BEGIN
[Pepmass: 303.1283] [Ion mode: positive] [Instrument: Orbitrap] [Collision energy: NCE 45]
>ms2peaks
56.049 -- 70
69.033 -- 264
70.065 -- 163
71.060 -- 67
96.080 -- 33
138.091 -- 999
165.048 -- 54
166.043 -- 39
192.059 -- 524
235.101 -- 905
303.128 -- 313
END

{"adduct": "[M+H]+", "precursor_ion": "C15H19N4OS+", "formula": "C15H18N4OS", "rdbe": "9", "smiles": "Cc1csc2c(N3CCN(C(=O)C4CC4)CC3)ncnc12"}
